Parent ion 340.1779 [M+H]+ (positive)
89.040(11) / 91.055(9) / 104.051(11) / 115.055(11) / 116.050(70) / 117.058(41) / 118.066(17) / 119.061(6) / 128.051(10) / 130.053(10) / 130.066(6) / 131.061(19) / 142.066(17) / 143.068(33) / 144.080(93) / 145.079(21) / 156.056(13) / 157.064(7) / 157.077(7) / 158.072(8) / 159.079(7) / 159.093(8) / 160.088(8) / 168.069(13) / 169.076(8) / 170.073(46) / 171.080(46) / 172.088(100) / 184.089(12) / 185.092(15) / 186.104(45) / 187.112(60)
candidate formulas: C18H21N5O2 (+3.2 ppm), C13H21F4N5O (+7.1 ppm), C15H22F5N3 (-8.2 ppm); 31 CHNOPSFCl formulas within 10 ppm
formula: C18H21N5O2
fragments: 186.104 C11H12N3+; 172.088 C10H10N3+; 170.073 C10H8N3+
groups: amide; pyridine; pyrazole
name: 6-cyclopropyl-N,1,3-trimethyl-N-[(5-methyl-1,2-oxazol-3-yl)methyl]-1H-pyrazolo[3,4-b]pyridine-4-carboxamide
smiles: Cc1cc(CN(C)C(=O)c2cc(C3CC3)nc3c2c(C)nn3C)no1
instrument: Bruker timsTOF Pro 2
collision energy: 60 eV
ccs: 181.0
